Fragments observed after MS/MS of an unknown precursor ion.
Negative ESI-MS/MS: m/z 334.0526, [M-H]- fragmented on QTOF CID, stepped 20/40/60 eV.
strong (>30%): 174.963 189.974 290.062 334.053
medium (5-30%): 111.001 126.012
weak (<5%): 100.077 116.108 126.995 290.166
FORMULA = C13H18ClNO5S
SMILES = CC(C)C(C)(O)CNS(=O)(=O)c1cc(Cl)cc(C(=O)O)c1
